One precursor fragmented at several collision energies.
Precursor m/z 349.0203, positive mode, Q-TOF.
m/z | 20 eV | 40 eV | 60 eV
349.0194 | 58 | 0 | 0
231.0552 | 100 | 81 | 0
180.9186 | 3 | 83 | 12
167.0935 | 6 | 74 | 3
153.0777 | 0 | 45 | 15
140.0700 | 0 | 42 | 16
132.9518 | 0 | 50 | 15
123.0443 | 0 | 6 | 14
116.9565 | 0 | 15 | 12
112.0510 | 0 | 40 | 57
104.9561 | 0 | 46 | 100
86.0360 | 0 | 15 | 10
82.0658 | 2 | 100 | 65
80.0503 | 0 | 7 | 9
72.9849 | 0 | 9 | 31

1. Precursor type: [M+H]+
2. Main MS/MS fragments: 231.0552 C7H11N4O3S+; 180.9186 C4H2ClO2S2+; 167.0935 C7H11N4O+; 153.0777 C6H9N4O+; 116.9565 C4H2ClS+; 112.0510 C4H6N3O+; 86.0360 C2H4N3O+; 82.0658 C5H8N+
3. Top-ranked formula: C11H13ClN4O3S2
4. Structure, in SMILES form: O=c1nc(C2CCN(S(=O)(=O)c3ccc(Cl)s3)CC2)[nH][nH]1
